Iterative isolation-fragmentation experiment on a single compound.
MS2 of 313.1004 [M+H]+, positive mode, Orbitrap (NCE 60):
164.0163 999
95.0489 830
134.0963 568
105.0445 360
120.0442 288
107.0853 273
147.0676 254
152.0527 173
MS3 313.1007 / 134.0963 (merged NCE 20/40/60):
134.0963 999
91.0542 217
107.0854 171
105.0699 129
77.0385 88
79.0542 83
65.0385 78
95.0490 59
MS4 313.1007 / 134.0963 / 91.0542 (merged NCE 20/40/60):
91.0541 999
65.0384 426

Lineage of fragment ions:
C17H17N2O2S+, minus C8H5NO2S gives C9H12N+, minus C2H5N gives C7H7+
FORMULA	C17H16N2O2S
SMILES	Cc1cc(C)cc(NC(=O)CSc2nc3ccccc3o2)c1
NAME	2-(1,3-benzoxazol-2-ylsulfanyl)-N-(3,5-dimethylphenyl)acetamide
